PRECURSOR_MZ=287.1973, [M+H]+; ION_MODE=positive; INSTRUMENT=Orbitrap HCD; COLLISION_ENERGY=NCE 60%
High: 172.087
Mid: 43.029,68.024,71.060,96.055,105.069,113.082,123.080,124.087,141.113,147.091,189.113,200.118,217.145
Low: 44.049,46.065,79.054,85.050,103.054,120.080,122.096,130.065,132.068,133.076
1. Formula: C15H22N6
2. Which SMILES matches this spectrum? CCNc1nc(NCC)nc(Nc2cc(C)cc(C)c2)n1
